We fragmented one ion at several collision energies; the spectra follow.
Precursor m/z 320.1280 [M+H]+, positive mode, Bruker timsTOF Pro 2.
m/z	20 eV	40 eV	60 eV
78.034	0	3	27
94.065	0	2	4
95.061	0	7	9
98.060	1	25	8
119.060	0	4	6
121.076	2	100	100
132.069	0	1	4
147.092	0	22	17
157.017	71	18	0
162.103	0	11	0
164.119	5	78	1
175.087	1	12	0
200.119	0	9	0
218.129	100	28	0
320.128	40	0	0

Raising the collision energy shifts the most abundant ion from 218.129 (C12H16N3O+) to 121.076 (C7H9N2+).
Major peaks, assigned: 218.129 C12H16N3O+, 175.087 C10H11N2O+, 164.119 C9H14N3+, 162.103 C9H12N3+, 157.017 C6H6ClN2O+, 147.092 C9H11N2+, 121.076 C7H9N2+, 98.060 C5H8NO+. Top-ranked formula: C15H18ClN5O. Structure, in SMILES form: O=C(CCn1cc(Cl)cn1)N1CCN(c2ccccn2)CC1.
